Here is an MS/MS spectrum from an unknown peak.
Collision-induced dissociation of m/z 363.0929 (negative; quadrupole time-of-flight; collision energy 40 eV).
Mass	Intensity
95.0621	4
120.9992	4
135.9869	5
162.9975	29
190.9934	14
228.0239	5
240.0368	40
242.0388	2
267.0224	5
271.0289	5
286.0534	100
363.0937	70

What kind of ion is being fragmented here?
[M-H]-
Formula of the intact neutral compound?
C19H16N4O2S
Groups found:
amide; benzene ring; pyrazole; thiazole
What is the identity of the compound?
1,3-dimethyl-N-(6-phenoxy-1,3-benzothiazol-2-yl)-1H-pyrazole-5-carboxamide
Top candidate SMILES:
Cc1cc(C(=O)Nc2nc3ccc(Oc4ccccc4)cc3s2)n(C)n1
